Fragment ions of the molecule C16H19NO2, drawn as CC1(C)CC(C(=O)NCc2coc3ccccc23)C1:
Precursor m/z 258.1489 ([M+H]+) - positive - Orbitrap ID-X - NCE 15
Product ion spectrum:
55.0540 78 C4H7+
83.0852 684 C6H11+
111.0801 999 C7H11O+
112.1118 80 C7H14N+
131.0489 473 C9H7O+
140.1068 284 C8H14NO+
148.0755 417 C9H10NO+
258.1493 215 C16H20NO2+
